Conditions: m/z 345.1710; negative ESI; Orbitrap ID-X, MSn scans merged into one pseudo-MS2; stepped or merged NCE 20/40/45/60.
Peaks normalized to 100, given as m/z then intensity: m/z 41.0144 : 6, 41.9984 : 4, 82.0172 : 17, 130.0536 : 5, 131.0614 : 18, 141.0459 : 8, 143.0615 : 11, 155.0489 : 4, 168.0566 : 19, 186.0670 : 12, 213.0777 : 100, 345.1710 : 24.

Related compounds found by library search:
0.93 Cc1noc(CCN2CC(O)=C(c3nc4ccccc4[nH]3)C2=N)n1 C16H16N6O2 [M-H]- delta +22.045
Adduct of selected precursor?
[M-H]-
Possible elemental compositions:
C11H28F2N6S2 (-0.6 ppm), C13H23F5N4O (-2.7 ppm), C21H22N4O (-3.1 ppm); 23 CHNOPSFCl formulas within 5 ppm
Candidate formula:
C21H22N4O
Which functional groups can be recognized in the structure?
benzene ring, imidazole
Write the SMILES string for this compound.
CC(CCc1ccccc1)N1CC(O)=C(c2nc3ccccc3[nH]2)C1=N
